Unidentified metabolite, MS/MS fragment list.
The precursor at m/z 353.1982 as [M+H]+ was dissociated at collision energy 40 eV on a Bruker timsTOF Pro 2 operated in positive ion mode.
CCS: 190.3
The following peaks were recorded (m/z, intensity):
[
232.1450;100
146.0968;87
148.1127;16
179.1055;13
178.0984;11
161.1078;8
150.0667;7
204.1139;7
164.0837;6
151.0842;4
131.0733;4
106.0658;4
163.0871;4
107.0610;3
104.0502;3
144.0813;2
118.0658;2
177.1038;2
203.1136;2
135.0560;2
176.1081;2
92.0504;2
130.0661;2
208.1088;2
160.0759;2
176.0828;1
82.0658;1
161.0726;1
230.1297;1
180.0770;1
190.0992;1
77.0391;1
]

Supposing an [M+H]+ ion, M works out to 353.1982 - 1.0073 = 352.1909 Da.
Taking C20H24N4O2 from the 39 candidates at 10 ppm (+2.8 ppm error, RDBE 11).
Annotated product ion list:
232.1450 C13H18N3O+, loss of C7H7NO
178.0984 C9H12N3O+, loss of C11H13NO
161.1078 C10H13N2+, loss of C10H12N2O2
148.1127 C10H14N+, loss of C10H11N3O2
146.0968 C10H12N+, loss of C10H13N3O2
Interpreted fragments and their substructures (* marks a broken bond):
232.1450 *CCCC(*)N1CCc2c(ncn(CC)c2=O)C1
178.0984 *N1CCc2c(ncn(CC)c2=O)C1
On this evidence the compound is 3-{3-ethyl-4-oxo-3H,4H,5H,6H,7H,8H-pyrido[3,4-d]pyrimidin-7-yl}-1-phenylpiperidin-2-one (C20H24N4O2), SMILES CCn1cnc2c(c1=O)CCN(C1CCCN(c3ccccc3)C1=O)C2.
